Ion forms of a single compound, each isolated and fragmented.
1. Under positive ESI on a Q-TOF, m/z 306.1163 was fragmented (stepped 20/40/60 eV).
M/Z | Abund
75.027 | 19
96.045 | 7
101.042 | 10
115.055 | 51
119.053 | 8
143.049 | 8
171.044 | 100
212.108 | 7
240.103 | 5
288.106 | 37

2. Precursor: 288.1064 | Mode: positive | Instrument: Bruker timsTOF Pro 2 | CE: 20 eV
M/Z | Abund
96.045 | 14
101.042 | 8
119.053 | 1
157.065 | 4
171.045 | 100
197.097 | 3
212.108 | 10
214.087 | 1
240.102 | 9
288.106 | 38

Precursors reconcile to 305.1090 from 306.1163 as [M+H]+, 305.1097 from 288.1064 as [M+H-H2O]+.
formula: C16H19NO3S
fragments: from the [M+H-H2O]+ precursor, 240.102 C15H14NO2+; 212.108 C14H14NO+; 171.045 C11H7O2+; 101.042 C5H9S+; 96.045 C5H6NO+
smiles: CSC(CO)C(C)NC(=O)c1occc1-c1ccccc1
